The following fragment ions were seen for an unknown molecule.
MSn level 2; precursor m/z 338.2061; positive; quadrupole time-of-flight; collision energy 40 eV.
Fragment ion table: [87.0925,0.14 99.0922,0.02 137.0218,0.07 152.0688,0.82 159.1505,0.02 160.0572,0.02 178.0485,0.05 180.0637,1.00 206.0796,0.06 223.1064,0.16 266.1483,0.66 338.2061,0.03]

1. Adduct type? [M+H]+
2. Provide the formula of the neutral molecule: C15H26F3N3O2
3. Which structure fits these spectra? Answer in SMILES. CN1CC(C(=O)N2CCN(C(C)(C)CO)CC2)C(C(F)(F)F)C1
